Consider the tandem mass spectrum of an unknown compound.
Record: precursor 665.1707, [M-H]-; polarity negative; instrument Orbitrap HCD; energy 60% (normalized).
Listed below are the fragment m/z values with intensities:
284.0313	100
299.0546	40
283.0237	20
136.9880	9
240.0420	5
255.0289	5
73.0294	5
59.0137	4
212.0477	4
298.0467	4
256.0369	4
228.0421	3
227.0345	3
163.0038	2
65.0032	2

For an [M-H]- ion, the uncharged species has mass 665.1707 + 1.0073 = 666.1780 Da.
Note: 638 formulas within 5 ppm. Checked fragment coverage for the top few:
C29H37F3O10S2 -0.1 ppm, 100%
C37H27N6O5P -0.1 ppm, 100%
C23H31FN6O16 -0.1 ppm, 100%
C38H26F4N2O5 +0.3 ppm, 100%
C30H34O17 -2.4 ppm, 100%
Tied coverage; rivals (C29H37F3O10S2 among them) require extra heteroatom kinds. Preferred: C30H34O17, -2.4 ppm, RDBE 14.
Which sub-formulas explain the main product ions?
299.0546 C16H11O6-, loss of C14H22O11
298.0467 C16H10O6-, loss of C14H23O11
284.0313 C15H8O6-, loss of C15H25O11
283.0237 C15H7O6-, loss of C15H26O11
256.0369 C14H8O5-, loss of C16H25O12
255.0289 C14H7O5-, loss of C16H26O12
240.0420 C14H8O4-, loss of C16H25O13
73.0294 C3H5O2-, loss of C27H28O15
59.0137 C2H3O2-, loss of C28H30O15; acetate or sugar cross-ring ion
Which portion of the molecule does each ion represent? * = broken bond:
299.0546 *Oc1cc(O)c2c(=O)cc(-c3ccc(OC)cc3)oc2c1O
298.0467 *Oc1cc(O)c2c(=O)cc(-c3ccc(OC)cc3)oc2c1O
284.0313 *Oc1ccc(-c2cc(=O)c3c(O)cc(O*)c(O)c3o2)cc1
283.0237 *Oc1ccc(-c2cc(=O)c3c(O)cc(O*)c(O)c3o2)cc1
Pretty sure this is 7-[2-O-(6-O-Acetyl-beta-D-allopyranosyl)-beta-D-glucopyranosyloxy]-5,8-dihydroxy-4'-methoxyflavone, C30H34O17, SMILES COc1ccc(-c2cc(=O)c3c(O)cc(OC4OC(CO)C(O)C(O)C4OC4OC(COC(C)=O)C(O)C(O)C4O)c(O)c3o2)cc1.
How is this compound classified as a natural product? Shikimates and Phenylpropanoids; Flavonoids
Anyone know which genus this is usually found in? Sideritis
